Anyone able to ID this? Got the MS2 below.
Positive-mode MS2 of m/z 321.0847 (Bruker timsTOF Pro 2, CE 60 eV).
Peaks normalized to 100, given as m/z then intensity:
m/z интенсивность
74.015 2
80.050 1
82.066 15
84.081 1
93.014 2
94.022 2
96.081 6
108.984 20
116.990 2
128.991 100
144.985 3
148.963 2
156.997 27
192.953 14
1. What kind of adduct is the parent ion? [M+H]+
2. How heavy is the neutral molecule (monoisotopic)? 320.0762
3. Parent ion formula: C13H19ClFN2O2S+
4. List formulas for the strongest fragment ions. 192.953 C6H3ClFO2S+; 128.991 C6H3ClF+; 108.984 C6H2Cl+; 96.081 C6H10N+; 82.066 C5H8N+
5. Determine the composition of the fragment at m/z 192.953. C6H3ClFO2S+
6. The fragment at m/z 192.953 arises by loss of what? C7H16N2
7. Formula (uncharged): C13H18ClFN2O2S
8. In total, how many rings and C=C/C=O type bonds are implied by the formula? 5
9. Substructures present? secondary amine; sulfonamide; benzene ring; piperidine; aryl fluoride; aryl chloride
10. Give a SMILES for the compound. CNCC1CCCN(S(=O)(=O)c2cccc(Cl)c2F)C1
11. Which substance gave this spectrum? {[1-(3-chloro-2-fluorobenzenesulfonyl)piperidin-3-yl]methyl}(methyl)amine
